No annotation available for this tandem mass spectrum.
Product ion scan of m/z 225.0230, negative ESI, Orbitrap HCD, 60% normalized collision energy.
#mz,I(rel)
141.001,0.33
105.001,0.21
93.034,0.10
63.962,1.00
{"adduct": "[M-H]-", "formula": "C10H10O4S", "smiles": "O=C(O)C1(S(=O)(=O)c2ccccc2)CC1"}
